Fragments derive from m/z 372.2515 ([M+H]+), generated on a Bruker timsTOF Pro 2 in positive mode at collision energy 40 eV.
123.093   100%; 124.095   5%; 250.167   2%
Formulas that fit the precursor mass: C19H29N7O (+2.3 ppm), C21H38ClNS (+7.7 ppm), C20H34FNO4 (-8.0 ppm); 26 CHNOPSFCl formulas within 10 ppm
Chemical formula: C19H29N7O
Inferred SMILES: CNC(=O)c1nc(C)c(C)c(N2CCC(NCc3c(C)nn(C)c3C)C2)n1
